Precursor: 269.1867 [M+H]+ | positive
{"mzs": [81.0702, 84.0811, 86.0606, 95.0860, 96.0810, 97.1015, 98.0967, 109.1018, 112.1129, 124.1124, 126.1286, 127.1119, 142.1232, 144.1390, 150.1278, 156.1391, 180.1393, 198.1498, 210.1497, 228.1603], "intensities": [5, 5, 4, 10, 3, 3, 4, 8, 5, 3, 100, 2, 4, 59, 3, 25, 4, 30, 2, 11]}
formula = C14H24N2O3
precursor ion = C14H25N2O3+
fragments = 198.1498 C11H20NO2+; 144.1390 C8H18NO+; 126.1286 C8H16N+
smiles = O=C(C)N1CC(C(=O)N2CCC(CO)(CCC)C2)C1
instrument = Bruker timsTOF Pro 2
collision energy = 40 eV
ccs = 170.6
